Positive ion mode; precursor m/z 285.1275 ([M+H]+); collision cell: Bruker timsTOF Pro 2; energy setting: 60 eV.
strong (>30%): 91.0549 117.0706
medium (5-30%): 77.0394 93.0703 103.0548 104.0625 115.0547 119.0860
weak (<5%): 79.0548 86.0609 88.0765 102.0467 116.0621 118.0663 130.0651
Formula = C13H20N2O3S
Groups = sulfonamide; benzene ring; morpholine
Smiles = Cc1ccccc1CCNS(=O)(=O)N1CCOCC1
